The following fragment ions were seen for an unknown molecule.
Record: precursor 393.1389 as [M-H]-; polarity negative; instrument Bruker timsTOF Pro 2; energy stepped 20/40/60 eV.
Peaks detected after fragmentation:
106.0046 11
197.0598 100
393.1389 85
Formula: C21H22N4O2S
Groups: tertiary amine; nitrile; benzene ring; morpholine; thiophene
Smiles: Cc1ccc(-c2nc(C#N)c(NCC(c3cccs3)N3CCOCC3)o2)cc1
